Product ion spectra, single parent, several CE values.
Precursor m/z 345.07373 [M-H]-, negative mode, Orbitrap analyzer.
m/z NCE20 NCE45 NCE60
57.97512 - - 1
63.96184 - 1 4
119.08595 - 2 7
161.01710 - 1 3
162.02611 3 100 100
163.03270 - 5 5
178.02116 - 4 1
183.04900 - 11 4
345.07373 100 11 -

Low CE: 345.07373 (C17H17N2O2S2-) most intense. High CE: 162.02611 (C8H6N2S-) most intense.
Fragments	183.04900 C9H11O2S-; 162.02611 C8H6N2S-
Formula	C17H18N2O2S2
Smiles	Cc1cc(C)c(S(=O)(=O)Nc2nc3c(C)cccc3s2)c(C)c1
